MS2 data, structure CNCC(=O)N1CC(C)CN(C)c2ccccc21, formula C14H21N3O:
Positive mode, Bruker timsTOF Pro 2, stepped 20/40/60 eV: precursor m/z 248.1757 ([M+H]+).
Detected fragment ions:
119.061[31]  135.092[15]  162.116[17]  177.139[100]  248.176[12]
Ion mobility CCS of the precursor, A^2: 160.2
